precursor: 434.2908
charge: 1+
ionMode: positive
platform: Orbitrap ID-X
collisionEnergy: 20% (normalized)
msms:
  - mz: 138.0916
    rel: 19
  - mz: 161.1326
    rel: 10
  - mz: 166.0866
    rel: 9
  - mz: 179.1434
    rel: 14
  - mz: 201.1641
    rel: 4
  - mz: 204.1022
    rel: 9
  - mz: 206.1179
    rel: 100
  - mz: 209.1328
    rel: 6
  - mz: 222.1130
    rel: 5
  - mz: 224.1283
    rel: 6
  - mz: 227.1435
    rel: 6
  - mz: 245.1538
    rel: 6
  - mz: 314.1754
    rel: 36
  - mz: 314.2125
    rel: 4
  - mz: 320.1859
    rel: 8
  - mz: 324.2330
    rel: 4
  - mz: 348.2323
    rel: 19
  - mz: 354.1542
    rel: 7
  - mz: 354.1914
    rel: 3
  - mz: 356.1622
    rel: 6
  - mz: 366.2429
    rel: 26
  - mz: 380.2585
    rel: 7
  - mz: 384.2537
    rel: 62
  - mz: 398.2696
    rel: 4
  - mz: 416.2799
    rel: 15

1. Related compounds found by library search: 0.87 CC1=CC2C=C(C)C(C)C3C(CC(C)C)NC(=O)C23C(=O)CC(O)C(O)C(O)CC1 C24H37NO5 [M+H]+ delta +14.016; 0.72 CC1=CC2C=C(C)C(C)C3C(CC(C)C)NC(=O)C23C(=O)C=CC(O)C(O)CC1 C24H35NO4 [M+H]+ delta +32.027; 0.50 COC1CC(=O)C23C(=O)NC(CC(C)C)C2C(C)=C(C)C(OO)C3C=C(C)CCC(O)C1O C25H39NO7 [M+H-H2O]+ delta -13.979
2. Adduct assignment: [M+H]+
3. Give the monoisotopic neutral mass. 433.2828
4. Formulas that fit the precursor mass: C25H39NO5 (+1.6 ppm), C20H40ClN5O3 (+3.6 ppm), C20H39F4NO4 (+4.6 ppm); 19 CHNOPSFCl formulas within 5 ppm
5. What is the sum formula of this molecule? C25H39NO5
6. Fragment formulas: 416.2799 C25H38NO4+; 384.2537 C24H34NO3+; 366.2429 C24H32NO2+; 348.2323 C24H30NO+; 314.1754 C19H24NO3+
7. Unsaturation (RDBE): 7
8. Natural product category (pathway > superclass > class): Alkaloids > Pseudoalkaloids
9. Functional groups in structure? lactam, ketone, alcohol, methoxy
10. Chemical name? Flavichalasine F
11. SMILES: COC1CC(=O)C23C(=O)NC(CC(C)C)C2C(C)C(C)=CC3C=C(C)CCC(O)C1O
12. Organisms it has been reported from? Aspergillus flavipes
